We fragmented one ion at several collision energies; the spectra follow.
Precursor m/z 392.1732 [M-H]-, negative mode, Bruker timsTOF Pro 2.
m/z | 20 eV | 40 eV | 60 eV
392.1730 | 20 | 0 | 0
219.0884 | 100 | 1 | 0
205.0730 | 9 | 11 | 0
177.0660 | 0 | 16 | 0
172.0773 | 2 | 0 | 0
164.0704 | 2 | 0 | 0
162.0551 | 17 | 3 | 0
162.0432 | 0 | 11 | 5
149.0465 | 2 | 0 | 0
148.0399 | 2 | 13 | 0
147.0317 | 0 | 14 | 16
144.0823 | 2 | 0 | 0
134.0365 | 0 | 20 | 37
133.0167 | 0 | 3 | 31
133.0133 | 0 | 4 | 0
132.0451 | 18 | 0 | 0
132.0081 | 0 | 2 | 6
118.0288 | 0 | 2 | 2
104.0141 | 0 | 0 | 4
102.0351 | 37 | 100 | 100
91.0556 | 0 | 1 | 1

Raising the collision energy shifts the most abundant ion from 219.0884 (C10H11N4O2-) to 102.0351 (C7H4N-).
{"fragments": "219.0884 C10H11N4O2-; 147.0317 C6H3N4O-; 133.0167 C5HN4O-; 132.0451 C8H6NO-; 102.0351 C7H4N-", "formula": "C21H23N5O3", "smiles": "COc1ccc(-c2nnn(CC(=O)NC3CCCc4ccccc43)n2)cc1OC"}
